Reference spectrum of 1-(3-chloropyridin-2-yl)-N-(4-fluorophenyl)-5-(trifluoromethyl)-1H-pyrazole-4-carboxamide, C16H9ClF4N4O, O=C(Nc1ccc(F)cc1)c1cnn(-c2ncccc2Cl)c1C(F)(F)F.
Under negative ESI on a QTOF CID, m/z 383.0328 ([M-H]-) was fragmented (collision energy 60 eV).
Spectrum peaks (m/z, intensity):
tall (over 30%)	170.016 / 91.029 / 127.006 / 205.992 [C9H2ClFN3-] / 140.025 [C8H2N3-] / 210.028 [C9H3F3N3-] / 176.002 [C8H3ClN3-]
medium (5 to 30%)	238.024 [C10H3F3N3O-] / 190.022 [C9H2F2N3-] / 236.008
short (up to 5%)	150.006 / 115.028 / 92.995 / 150.010 / 68.994 [CF3-] / 189.013 / 151.006
